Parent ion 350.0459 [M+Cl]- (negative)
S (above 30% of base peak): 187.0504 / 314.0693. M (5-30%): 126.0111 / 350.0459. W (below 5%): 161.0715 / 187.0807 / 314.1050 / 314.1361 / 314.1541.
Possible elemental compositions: C14H10FN5O3 (-0.9 ppm), C16H14ClN3O2 (-3.0 ppm), C13H17NO6S (-3.7 ppm); 29 CHNOPSFCl formulas within 5 ppm
Formula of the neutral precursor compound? C16H14ClN3O2
Substructures: lactam; urea; benzene ring; aryl chloride
Which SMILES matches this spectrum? CN1C(=O)Cc2cc(NC(=O)Nc3cccc(Cl)c3)ccc21
Which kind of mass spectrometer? Orbitrap ID-X
Energy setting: NCE 15%
